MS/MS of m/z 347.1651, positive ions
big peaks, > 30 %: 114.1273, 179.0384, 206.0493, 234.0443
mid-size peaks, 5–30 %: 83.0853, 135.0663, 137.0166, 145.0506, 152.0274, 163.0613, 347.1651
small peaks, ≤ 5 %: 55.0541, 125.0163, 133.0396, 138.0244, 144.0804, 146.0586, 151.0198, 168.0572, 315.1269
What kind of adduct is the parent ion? [M+H]+
State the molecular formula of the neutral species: C16H22N6OS
Assign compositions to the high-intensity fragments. 234.0443 C9H8N5OS+, 206.0493 C8H8N5S+, 179.0384 C7H7N4S+, 114.1273 C7H16N+, 83.0853 C6H11+, 55.0541 C4H7+
Name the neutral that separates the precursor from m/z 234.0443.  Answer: C7H15N
Can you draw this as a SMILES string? CN(C1CCCCC1)C(c1cnn(C)c1)c1sc2ncnn2c1O
Which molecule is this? 5-[[cyclohexyl(methyl)amino](1-methyl-1H-pyrazol-4-yl)methyl][1,3]thiazolo[3,2-b][1,2,4]triazol-6-ol
Instrument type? Orbitrap ID-X
CE: NCE 20/30/60 merged
